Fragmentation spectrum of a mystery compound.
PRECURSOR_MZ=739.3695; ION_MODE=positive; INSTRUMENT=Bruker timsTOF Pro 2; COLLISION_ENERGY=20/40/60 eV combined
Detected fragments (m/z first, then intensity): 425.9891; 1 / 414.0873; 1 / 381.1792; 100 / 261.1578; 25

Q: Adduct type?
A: [2M+Na]+
Q: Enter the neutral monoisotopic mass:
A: 358.1893
Q: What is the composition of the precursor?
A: C40H52N4NaO8+
Q: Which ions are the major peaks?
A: 381.1792 C20H26N2NaO4+, 261.1578 C13H22N2NaO2+
Q: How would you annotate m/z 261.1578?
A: C13H22N2NaO2+
Q: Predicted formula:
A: C20H26N2O4
Q: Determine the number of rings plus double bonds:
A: 9
Q: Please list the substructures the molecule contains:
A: amide, phenol, benzene ring
Q: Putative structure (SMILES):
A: O=C(c1ccccc1O)N1CCN(C(=O)C2CC2)C2(CCOCC2)CC1
Q: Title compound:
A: 2-{7-cyclopropanecarbonyl-3-oxa-7,10-diazaspiro[5.6]dodecane-10-carbonyl}phenol
